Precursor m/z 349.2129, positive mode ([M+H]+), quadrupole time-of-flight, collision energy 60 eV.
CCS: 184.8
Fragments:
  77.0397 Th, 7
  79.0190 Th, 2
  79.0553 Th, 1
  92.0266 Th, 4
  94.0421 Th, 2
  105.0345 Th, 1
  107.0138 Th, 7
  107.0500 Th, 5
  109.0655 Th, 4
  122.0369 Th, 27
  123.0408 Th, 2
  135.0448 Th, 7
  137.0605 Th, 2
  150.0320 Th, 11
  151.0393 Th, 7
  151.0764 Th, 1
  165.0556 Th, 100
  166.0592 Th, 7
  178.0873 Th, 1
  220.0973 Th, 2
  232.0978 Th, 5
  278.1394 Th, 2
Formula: C19H28N2O4
Groups: amide, methoxy, tertiary amine, benzene ring, pyrrolidine
Smiles: COc1ccc(C(=O)N2CC(OC)CC2CN2CCCC2)c(OC)c1
Name: (2S,4S)-1-(2,4-dimethoxybenzoyl)-4-methoxy-2-[(pyrrolidin-1-yl)methyl]pyrrolidine
